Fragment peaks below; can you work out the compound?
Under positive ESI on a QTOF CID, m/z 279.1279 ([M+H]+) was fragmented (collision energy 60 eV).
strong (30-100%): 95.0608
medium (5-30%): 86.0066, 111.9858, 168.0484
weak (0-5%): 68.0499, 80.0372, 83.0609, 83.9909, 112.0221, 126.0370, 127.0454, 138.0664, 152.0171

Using [M+H]+, the arithmetic 279.1279 - 1.0073 gives 278.1206 Da for M.
Mass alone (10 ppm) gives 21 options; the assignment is C13H18N4OS, error +1.8 ppm, RDBE 7.
Major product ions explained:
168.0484 C8H10NOS+, loss of C5H9N3
138.0664 C6H8N3O+, loss of C7H11NS
111.9858 C4H2NOS+, loss of C9H17N3
95.0608 C5H7N2+, loss of C8H12N2OS
86.0066 C3H4NS+, loss of C10H15N3O
Fragment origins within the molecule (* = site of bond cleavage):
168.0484 *C(=O)c1csc(C(C)(C)C)n1
138.0664 *C(=O)NCc1ccnn1C
111.9858 *C(=O)c1csc(*)n1
95.0608 *Cc1ccnn1C
The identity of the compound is Cn1nccc1CNC(=O)c1csc(C(C)(C)C)n1, formula C13H18N4OS.
